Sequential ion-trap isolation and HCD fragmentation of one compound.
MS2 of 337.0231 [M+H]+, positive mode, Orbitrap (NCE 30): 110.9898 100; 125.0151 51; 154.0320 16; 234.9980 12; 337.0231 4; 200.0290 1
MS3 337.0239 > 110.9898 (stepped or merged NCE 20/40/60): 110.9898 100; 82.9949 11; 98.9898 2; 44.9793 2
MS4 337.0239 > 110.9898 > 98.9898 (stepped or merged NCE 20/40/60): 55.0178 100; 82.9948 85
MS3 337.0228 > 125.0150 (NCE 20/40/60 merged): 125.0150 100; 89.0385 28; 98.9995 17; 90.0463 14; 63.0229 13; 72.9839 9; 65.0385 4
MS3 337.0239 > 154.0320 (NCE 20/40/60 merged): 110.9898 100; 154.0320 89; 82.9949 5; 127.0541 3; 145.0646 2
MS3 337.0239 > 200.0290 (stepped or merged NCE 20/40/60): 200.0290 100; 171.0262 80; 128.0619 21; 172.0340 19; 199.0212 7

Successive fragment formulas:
C15H14ClN2OS2+ -(C10H11ClN2S)-> C5H3OS+ -(C)-> C4H3OS+
C15H14ClN2OS2+ -(C8H8N2OS2)-> C7H6Cl+
C15H14ClN2OS2+ -(C8H6ClNS)-> C7H8NOS+
C15H14ClN2OS2+ -(C6H3NOS)-> C9H11ClNS+
- What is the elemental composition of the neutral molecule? C15H13ClN2OS2
- Elucidated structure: O=C(c1cccs1)N1CCN=C1SCc1ccccc1Cl
